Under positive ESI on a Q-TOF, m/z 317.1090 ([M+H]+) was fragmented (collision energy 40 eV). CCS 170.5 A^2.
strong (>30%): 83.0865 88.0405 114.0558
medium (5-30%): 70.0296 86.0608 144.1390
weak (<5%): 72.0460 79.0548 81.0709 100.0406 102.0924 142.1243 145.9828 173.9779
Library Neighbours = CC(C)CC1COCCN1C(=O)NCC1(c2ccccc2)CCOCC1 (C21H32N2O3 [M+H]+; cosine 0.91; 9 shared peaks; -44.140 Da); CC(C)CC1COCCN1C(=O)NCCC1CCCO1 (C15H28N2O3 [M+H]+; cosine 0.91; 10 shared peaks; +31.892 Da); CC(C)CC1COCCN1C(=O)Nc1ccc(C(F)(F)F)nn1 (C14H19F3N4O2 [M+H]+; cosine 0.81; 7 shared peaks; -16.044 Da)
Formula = C14H21ClN2O2S
Precursor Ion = C14H22ClN2O2S+
Fragments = 145.9828 C5H5ClNS+; 144.1390 C8H18NO+; 114.0558 C5H8NO2+; 88.0405 C3H6NO2+; 86.0608 C4H8NO+; 83.0865 C6H11+; 70.0296 C3H4NO+
Groups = urea, morpholine, thiophene, aryl chloride
Smiles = Cc1csc(Cl)c1NC(=O)N1CCOCC1CC(C)C
